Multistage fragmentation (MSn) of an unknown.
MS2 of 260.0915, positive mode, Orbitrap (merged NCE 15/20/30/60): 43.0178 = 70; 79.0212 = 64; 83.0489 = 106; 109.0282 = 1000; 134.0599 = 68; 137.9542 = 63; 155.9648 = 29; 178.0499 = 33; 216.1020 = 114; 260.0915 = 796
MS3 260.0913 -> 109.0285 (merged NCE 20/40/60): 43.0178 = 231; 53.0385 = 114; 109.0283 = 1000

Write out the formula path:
C14H14NO4+ -(C8H9NO2)-> C6H5O2+
Q: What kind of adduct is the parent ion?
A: [M+H]+
Q: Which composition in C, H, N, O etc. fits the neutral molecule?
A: C14H13NO4
Q: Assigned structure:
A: Cc1cc(NC(=O)c2ccoc2C)ccc1C(=O)O
